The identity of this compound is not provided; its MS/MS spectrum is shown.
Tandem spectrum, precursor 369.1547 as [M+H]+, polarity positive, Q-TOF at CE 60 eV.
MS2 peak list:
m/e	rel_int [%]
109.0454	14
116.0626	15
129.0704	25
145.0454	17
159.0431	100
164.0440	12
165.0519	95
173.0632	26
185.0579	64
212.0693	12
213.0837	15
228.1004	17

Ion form [M+H]+; neutral M computed as 369.1547 - 1.0073 = 368.1474.
formula_candidates=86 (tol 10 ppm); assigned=C17H19F3N4O2; error=+3.8 ppm; rdbe=9
Fragment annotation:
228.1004 C12H13F3N+, loss of C5H7N3O2
212.0693 C11H9F3N+, loss of C6H11N3O2
185.0579 C10H8F3+, loss of C7H12N4O2
129.0704 C10H9+, loss of C7H11F3N4O2
Correct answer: Cc1nonc1CNC(=O)N1CCC(C)(c2ccc(C(F)(F)F)cc2)C1 with formula C17H19F3N4O2
